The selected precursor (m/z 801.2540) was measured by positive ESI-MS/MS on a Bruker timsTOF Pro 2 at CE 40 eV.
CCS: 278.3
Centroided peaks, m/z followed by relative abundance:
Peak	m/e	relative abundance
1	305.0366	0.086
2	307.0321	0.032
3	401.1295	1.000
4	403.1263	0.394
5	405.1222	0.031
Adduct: [2M+H]+
Formula: C18H25ClN2O4S
